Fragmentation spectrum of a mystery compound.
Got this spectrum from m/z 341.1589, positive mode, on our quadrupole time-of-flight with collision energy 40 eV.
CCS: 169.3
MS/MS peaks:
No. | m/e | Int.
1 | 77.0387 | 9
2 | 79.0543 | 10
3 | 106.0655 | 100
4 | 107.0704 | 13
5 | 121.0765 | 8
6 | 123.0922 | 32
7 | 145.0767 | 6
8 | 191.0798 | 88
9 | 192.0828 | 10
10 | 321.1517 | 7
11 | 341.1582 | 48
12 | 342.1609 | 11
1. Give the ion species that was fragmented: [M+H]+
2. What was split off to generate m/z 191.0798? C8H10N2O
3. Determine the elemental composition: C16H19F3N4O
4. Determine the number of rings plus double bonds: 8
5. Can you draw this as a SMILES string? Cc1cncc(CNC(=O)Cc2c(C)nn(CC(F)(F)F)c2C)c1
